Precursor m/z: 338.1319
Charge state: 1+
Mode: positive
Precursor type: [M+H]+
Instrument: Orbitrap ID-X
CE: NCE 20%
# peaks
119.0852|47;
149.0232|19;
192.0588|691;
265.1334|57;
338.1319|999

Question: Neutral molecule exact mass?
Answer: 337.1249
Question: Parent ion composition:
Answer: C19H20N3OS+
Question: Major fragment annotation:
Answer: 192.0588 C9H10N3S+, 119.0852 C9H11+
Question: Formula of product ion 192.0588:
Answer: C9H10N3S+
Question: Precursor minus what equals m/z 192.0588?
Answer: C10H10O
Question: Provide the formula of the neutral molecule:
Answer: C19H19N3OS
Question: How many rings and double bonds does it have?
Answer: 12
Question: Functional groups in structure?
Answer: amide, benzene ring
Question: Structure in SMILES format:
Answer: CCC(C(=O)N(C)c1nnc(-c2ccccc2)s1)c1ccccc1
